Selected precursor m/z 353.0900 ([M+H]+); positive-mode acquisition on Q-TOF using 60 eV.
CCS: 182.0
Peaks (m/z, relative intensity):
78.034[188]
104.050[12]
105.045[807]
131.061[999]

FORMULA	C18H16N4S2
SMILES	c1ccn2cc(CSc3ncnc4sc5c(c34)CCCC5)nc2c1
